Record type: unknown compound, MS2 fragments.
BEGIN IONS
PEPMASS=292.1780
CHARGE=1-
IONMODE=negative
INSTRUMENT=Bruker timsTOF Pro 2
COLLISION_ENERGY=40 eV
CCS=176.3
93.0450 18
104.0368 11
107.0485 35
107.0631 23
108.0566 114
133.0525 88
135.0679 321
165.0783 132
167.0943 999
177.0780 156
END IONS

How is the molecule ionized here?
[M-H]-
Deduce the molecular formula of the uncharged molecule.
C14H23N5O2
What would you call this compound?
2-[cyclopropyl(ethyl)amino]-1-[(3S,4S)-3-methoxy-4-(1H-1,2,3-triazol-4-yl)pyrrolidin-1-yl]ethan-1-one
Translate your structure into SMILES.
CCN(CC(=O)N1CC(OC)C(c2c[nH]nn2)C1)C1CC1
